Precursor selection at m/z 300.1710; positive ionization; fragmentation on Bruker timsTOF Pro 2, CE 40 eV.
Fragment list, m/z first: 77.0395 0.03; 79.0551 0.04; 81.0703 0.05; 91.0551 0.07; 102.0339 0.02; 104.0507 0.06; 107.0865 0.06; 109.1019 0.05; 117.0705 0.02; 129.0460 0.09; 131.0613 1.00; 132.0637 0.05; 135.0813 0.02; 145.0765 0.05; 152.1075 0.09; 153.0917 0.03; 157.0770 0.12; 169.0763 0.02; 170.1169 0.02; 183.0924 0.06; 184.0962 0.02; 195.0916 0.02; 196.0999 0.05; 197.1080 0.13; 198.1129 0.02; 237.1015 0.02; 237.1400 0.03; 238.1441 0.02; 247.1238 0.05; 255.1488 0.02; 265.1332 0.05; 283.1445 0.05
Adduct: [M+H]+
Fragments: 197.1080 C13H13N2+, 157.0770 C10H9N2+, 131.0613 C8H7N2+
Formula: C17H21N3O2
Rdbe: 9
Smiles: N#Cc1ccc(N2CCC(C3OCCC3C(N)=O)CC2)cc1
